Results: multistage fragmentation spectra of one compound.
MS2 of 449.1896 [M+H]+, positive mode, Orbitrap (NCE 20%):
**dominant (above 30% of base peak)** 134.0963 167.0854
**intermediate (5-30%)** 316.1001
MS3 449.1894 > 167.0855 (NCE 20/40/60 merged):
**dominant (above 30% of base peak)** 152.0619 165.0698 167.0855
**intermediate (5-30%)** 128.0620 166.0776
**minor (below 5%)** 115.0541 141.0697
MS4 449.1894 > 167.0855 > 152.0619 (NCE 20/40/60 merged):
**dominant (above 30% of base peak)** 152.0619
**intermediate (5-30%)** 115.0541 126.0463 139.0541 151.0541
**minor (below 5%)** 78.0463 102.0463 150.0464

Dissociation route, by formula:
C26H29N2O3S+ -(C13H18N2O3S)-> C13H11+ -(CH3)-> C12H8+
Proposed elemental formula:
C26H28N2O3S
Structure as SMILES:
O=C(CC(c1ccccc1)c1ccccc1)NCCS(=O)(=O)N1CCc2ccccc2C1
